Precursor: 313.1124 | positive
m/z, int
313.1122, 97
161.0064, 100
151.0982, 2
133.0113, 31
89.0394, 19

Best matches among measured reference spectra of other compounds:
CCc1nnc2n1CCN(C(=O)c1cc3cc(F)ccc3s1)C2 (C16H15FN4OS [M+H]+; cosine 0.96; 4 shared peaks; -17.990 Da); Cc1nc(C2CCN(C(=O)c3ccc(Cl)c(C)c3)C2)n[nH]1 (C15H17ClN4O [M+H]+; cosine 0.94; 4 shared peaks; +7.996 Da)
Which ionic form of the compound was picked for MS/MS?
[M+H]+
Neutral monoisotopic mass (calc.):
312.1045
Neutral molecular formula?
C16H16N4OS
Formula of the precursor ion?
C16H17N4OS+
Annotated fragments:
161.0064 C9H5OS+, 133.0113 C8H5S+
Which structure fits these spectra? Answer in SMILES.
CCc1nnc2n1CCN(C(=O)c1cc3ccccc3s1)C2
Which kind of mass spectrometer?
Bruker timsTOF Pro 2
Which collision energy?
stepped 20/40/60 eV
CCS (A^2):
176.2
